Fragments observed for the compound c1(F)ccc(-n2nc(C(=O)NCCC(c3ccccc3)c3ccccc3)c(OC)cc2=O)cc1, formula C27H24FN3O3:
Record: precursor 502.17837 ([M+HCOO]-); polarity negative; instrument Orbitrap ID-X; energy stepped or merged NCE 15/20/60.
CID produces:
219.05711 100 C11H8FN2O2-
50.00303 23 C3N-
456.17281 14 C27H23FN3O3-
44.99764 14
442.15838 2 C26H21FN3O3-
82.02922 2
110.04048 2
